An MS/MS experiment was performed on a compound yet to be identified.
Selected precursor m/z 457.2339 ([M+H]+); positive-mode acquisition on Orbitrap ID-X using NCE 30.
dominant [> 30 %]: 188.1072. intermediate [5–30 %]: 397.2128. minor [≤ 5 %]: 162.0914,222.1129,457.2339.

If [M+H]+ is correct, the neutral compound is 457.2339 - 1.0073 = 456.2266 Da.
Got 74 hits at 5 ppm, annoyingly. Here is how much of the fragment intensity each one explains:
C18H32N8O4S -0.2 ppm, 100%
C22H33FN2O7 -1.2 ppm, 92%
C25H32N2O6 +1.3 ppm, 100%
C23H34F2N2O3S +1.8 ppm, 100%
Tied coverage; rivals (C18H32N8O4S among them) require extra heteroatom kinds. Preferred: C25H32N2O6, +1.3 ppm, RDBE 11.
Main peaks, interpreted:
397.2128 C23H29N2O4+, loss of acetic acid (C2H4O2)
222.1129 C12H16NO3+, loss of C13H17NO3
188.1072 C12H14NO+, loss of C13H19NO5
162.0914 C10H12NO+, loss of C15H21NO5
Compound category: Alkaloids and derivatives > Plumeran-type alkaloids
Source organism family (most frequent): Apocynaceae
What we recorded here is Vindoline, with formula C25H32N2O6 and SMILES CCC12C=CCN3CCC4(c5ccc(OC)cc5N(C)C4C(O)(C(=O)OC)C1OC(C)=O)C32.
